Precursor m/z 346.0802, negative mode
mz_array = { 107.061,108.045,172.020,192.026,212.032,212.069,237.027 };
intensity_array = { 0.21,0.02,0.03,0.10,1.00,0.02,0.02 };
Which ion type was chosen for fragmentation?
[M-H]-
Which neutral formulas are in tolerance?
C17H12F3N3O2 (-2.0 ppm), C12H18FN5O2S2 (-3.2 ppm), C11H17ClF3N3O4 (+4.3 ppm), C10H17F3N3O5P (+4.9 ppm); 45 CHNOPSFCl formulas within 5 ppm
Which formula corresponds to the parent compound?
C17H12F3N3O2
Proposed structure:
Cc1ccnc(NC(=O)c2c[nH]c3c(C(F)(F)F)cccc3c2=O)c1
Instrument:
Orbitrap ID-X
Which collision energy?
NCE 60
